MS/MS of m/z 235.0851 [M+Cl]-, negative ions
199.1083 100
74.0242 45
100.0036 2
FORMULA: C9H16N2O3
FRAGMENTS: 199.1083 C9H15N2O3-, 74.0242 C2H4NO2-
NEUTRAL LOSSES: ClH (hydrogen chloride) to 199.1083
CLASS: Organic acids and derivatives / Carboxylic acids and derivatives
NAME: N-[(CYCLOHEXYLAMINO)CARBONYL]GLYCINE
SMILES: O=C(O)CNC(=O)NC1CCCCC1
INSTRUMENT: Orbitrap ID-X
COLLISION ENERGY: 15% (normalized)
